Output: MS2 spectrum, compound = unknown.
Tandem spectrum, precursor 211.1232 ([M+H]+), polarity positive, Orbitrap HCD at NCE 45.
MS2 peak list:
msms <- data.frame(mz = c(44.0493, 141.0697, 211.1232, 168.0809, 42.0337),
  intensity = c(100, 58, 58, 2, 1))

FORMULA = C14H14N2
SMILES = c1ccc2c(CC3=NCCN3)cccc2c1
NAME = naphazoline
